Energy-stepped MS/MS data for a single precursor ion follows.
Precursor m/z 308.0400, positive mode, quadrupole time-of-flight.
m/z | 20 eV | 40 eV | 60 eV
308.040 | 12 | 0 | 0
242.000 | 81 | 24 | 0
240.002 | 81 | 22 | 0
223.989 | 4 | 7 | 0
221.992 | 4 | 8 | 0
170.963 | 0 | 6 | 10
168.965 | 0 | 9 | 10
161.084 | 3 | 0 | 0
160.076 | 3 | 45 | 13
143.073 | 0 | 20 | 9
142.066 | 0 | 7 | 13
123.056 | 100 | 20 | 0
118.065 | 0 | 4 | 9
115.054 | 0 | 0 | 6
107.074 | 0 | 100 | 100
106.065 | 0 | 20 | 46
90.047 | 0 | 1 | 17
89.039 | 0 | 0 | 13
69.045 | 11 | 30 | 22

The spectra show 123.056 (C6H7N2O+) as the strongest signal at low energy, with 107.074 (C7H9N+) taking its place at high energy.
Question: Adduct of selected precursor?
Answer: [M+H]+
Question: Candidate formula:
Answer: C13H14BrN3O
Question: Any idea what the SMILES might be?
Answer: Cc1ccc(Br)cc1NC(=O)CCn1cccn1
Question: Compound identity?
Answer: N-(5-bromo-2-methylphenyl)-3-(1H-pyrazol-1-yl)propanamide
